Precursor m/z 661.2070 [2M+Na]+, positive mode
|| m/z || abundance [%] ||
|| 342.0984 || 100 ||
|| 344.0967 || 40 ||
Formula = C16H18ClN3O2
Instrument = Bruker timsTOF Pro 2
Collision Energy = 20 eV
Ccs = 262.8
